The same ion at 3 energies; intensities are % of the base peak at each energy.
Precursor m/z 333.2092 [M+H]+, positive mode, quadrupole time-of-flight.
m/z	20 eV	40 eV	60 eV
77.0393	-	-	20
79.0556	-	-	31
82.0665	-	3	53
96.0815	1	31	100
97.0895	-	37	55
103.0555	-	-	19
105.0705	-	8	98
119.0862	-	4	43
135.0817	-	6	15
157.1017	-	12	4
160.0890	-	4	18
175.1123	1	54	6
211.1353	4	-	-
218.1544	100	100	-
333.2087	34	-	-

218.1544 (C14H20NO+) rules the low-energy spectrum, and 96.0815 (C6H10N+) rules the high-energy one.
FORMULA	C18H25FN4O
SMILES	Cc1cccc(C)c1OC1CCN(Cc2ncnn2CCF)CC1
NAME	4-(2,6-dimethylphenoxy)-1-{[1-(2-fluoroethyl)-1H-1,2,4-triazol-5-yl]methyl}piperidine
